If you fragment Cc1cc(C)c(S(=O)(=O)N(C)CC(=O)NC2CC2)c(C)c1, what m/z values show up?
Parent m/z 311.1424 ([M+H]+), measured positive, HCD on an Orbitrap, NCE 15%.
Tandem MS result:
44.0494	999	C2H6N+
84.0805	48
111.0914	34	C6H11N2+
119.0855	40	C9H11+
137.0959	68
147.0914	82
163.0534	24	C5H11N2O2S+
183.0473	244	C9H11O2S+
191.0483	464	C6H11N2O3S+
226.0895	504	C11H16NO2S+
244.1000	56
311.1422	47	C15H23N2O3S+
